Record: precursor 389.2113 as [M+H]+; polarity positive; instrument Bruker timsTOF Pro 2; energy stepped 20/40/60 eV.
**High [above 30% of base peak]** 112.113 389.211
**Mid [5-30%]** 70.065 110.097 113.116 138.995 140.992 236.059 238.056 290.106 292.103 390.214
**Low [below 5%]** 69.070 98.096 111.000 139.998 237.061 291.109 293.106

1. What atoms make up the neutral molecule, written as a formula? C21H29ClN4O
2. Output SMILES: CC1CCN(CC2CCCN(Cc3noc(-c4cccc(Cl)c4)n3)C2)CC1
